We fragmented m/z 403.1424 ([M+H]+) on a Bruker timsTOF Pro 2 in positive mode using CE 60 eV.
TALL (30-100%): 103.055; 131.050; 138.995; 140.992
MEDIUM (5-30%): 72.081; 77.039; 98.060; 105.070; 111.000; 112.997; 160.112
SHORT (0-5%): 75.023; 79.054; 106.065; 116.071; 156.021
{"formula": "C21H23ClN2O4", "precursor_ion": "C21H24ClN2O4+", "fragments": "138.995 C7H4ClO+, 131.050 C9H7O+, 103.055 C8H7+", "diagnostic_ions": "77.039 = phenyl, 72.081 = valine immonium", "smiles": "CC(C)C(NC(=O)CC(NC(=O)c1ccccc1Cl)c1ccccc1)C(=O)O"}
